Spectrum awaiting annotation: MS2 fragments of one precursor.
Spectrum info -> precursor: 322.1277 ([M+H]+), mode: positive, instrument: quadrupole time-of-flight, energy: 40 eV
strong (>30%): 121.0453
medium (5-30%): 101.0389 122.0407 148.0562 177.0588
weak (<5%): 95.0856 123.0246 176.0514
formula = C17H20FNO2S
smiles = O=S(Cc1coc(-c2ccc(F)cc2)n1)CC1CCCCC1
